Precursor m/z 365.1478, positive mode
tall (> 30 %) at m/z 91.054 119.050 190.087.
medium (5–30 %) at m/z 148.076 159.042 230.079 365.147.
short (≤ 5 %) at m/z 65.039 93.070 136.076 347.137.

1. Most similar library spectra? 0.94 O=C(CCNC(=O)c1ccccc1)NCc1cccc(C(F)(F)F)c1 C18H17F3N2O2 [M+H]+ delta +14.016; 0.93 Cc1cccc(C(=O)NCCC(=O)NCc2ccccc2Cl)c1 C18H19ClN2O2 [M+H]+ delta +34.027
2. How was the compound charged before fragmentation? [M+H]+
3. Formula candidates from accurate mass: C19H19F3N2O2 (+1.8 ppm), C10H26Cl2N6O4 (+3.5 ppm), C12H25FO11 (+6.7 ppm), C10H21FN10S2 (+8.0 ppm), C24H19F3 (-9.2 ppm); 99 CHNOPSFCl formulas within 10 ppm
4. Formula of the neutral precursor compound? C19H19F3N2O2
5. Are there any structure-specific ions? 91.054 = benzyl/tropylium
6. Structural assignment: Cc1cccc(C(=O)NCCC(=O)NCc2cccc(C(F)(F)F)c2)c1
7. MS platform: Bruker timsTOF Pro 2
8. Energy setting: 20/40/60 eV combined
9. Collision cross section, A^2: 190.2
